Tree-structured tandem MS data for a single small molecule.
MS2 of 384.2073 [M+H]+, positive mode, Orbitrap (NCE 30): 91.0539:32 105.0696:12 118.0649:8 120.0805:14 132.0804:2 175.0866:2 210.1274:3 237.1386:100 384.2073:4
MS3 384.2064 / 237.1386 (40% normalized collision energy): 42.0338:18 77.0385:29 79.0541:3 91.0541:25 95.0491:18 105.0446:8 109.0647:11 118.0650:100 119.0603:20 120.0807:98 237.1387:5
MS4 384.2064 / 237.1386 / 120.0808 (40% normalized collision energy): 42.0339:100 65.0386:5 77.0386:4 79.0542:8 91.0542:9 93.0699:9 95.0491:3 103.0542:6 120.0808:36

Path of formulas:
C25H26N3O+, minus C9H9NO gives C16H17N2+, minus C8H7N gives C8H10N+
Formula: C25H25N3O. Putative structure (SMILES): CC(=NN1C(=O)CN(Cc2ccccc2)C1c1ccc(C)cc1)c1ccccc1.
